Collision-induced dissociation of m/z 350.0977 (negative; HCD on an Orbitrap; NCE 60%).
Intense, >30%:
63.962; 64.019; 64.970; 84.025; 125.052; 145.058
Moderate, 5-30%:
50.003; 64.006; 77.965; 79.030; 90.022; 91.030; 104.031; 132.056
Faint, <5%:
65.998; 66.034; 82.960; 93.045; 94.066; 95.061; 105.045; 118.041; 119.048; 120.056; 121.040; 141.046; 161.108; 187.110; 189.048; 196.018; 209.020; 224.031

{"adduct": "[M-H]-", "formula": "C13H19F2N3O4S", "groups": "carboxylic acid, sulfonamide, piperidine, pyrazole", "smiles": "Cc1nn(C)c(S(=O)(=O)N2CCCC(CC(=O)O)C2)c1C(F)F"}
